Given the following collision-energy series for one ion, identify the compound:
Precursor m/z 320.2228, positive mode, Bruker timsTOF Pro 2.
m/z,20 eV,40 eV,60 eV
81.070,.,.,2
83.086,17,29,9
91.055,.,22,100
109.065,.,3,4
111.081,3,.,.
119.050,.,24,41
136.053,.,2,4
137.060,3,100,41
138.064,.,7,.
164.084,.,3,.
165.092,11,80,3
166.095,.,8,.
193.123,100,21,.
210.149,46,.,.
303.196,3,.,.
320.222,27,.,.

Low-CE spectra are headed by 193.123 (C12H17O2+); high-CE spectra are headed by 91.055 (C7H7+).
Precursor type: [M+H]+. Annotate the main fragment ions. 210.149 C12H20NO2+, 193.123 C12H17O2+, 165.092 C10H13O2+, 137.060 C8H9O2+, 119.050 C8H7O+, 91.055 C7H7+, 83.086 C6H11+. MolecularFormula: C19H29NO3. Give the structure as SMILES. CCOc1ccc(CCNC(=O)C2CCCCC2)cc1OCC. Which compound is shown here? N-[2-(3,4-diethoxyphenyl)ethyl]cyclohexanecarboxamide.
